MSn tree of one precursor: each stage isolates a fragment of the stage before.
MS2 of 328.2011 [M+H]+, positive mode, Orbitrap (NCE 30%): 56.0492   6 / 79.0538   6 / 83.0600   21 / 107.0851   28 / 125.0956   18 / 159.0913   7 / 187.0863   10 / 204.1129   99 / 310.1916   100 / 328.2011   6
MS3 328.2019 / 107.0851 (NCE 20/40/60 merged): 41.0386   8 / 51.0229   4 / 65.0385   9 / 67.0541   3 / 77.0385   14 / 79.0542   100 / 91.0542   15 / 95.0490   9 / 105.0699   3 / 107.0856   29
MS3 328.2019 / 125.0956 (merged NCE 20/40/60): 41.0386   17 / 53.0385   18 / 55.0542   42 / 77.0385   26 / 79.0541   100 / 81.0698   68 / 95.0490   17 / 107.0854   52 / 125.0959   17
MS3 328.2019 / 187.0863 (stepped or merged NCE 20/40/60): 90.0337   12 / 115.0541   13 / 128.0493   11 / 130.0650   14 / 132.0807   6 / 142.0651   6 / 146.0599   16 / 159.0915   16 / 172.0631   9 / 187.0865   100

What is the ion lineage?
C19H26N3O2+, minus C11H15N3O2 gives C8H11+
C19H26N3O2+, minus C11H13N3O gives C8H13O+
C19H26N3O2+, minus C8H15NO gives C11H11N2O+
{"formula": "C19H25N3O2", "smiles": "Cc1c(NC(=O)CCC2CCCC2)c(=O)n(-c2ccccc2)n1C", "name": "3-cyclopentyl-N-(1,5-dimethyl-3-oxo-2-phenyl-2,3-dihydro-1H-pyrazol-4-yl)propanamide"}
